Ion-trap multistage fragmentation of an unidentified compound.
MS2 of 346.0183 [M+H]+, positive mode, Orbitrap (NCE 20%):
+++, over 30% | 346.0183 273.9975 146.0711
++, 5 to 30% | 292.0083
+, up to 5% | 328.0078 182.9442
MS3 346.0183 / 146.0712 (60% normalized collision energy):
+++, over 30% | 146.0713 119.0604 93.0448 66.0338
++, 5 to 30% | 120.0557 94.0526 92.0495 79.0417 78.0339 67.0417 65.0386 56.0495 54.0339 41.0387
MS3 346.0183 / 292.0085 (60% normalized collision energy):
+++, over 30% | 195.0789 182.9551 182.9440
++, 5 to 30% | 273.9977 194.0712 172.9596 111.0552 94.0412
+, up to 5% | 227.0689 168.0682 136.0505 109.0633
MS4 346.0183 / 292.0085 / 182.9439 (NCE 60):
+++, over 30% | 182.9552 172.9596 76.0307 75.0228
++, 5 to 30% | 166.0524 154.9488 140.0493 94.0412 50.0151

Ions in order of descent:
C15H13BrN3O2+, minus C7H5BrO2 gives C8H8N3+
C15H13BrN3O2+, minus C3H2O gives C12H11BrN3O+, minus C5H7N3 gives C7H4BrO+
Q: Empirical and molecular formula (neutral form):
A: C15H12BrN3O2
Q: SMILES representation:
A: O=C1CCN(C(=O)c2ccc(Br)cc2)c2cnccc2N1
